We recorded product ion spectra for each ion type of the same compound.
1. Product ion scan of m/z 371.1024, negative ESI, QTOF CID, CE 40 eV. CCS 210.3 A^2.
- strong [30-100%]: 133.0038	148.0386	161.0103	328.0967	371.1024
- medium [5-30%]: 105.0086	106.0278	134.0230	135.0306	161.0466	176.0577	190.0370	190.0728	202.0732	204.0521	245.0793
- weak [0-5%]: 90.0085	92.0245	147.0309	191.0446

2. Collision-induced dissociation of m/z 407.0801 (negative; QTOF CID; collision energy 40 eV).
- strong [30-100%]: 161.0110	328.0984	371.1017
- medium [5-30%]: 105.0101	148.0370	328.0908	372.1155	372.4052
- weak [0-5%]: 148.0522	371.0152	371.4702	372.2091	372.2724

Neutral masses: 372.1097 from 371.1024 as [M-H]-, 372.1107 from 407.0801 as [M+Cl]-.
Which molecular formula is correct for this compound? C17H17ClN6O2
What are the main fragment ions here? from the [M-H]- precursor, 245.0793 C10H9N6O2-, 204.0521 C8H6N5O2-, 176.0577 C7H6N5O-, 161.0103 C6HN4O2-, 135.0306 C5H3N4O-
Proposed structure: O=C(c1n[nH]c2c(=O)[nH]cnc12)N1CCN(Cc2cccc(Cl)c2)CC1
